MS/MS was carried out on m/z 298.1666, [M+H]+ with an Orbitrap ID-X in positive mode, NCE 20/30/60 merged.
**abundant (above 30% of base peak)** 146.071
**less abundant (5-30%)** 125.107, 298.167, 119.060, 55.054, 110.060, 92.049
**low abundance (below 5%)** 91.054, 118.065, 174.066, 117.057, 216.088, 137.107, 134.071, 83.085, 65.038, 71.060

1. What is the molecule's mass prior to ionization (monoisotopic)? 297.1590
2. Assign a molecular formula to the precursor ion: C16H20N5O+
3. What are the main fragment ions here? 216.088 C10H10N5O+; 146.071 C8H8N3+; 137.107 C8H13N2+; 134.071 C7H8N3+; 125.107 C7H13N2+; 119.060 C7H7N2+; 83.085 C6H11+; 55.054 C4H7+
4. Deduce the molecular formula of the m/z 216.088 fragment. C10H10N5O+
5. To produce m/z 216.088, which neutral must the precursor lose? C6H10
6. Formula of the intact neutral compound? C16H19N5O
7. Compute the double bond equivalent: 10
8. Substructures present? pyridine; pyrazole
9. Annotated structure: Cc1cnc2c(cnn2Cc2nc(C3CCCCC3)no2)c1
